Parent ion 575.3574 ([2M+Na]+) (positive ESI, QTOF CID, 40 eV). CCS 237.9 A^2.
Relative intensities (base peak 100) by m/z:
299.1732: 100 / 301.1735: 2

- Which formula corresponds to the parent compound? C16H24N2O2
